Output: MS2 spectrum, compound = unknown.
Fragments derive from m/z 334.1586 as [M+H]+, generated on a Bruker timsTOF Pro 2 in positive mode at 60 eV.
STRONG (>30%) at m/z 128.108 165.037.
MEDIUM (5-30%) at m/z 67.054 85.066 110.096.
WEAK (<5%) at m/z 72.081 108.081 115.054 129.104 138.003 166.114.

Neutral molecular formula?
C17H23N3O2S
Inferred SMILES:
CN(Cc1nnc(-c2cc3c(s2)CCCC3)o1)CC1CC(O)C1
